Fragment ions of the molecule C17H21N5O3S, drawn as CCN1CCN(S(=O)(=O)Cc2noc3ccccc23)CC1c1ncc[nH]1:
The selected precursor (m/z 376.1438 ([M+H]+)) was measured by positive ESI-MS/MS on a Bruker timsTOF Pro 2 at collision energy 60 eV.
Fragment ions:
MZ: 69.045 83.061 96.068 97.077 111.092 112.100
Intensity: 5 8 2 99 7 100
annotation: [C3H5N2+] [C4H7N2+] [C5H8N2+] [C5H9N2+] [C6H11N2+] [C6H12N2+]
Ion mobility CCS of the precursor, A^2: 182.3
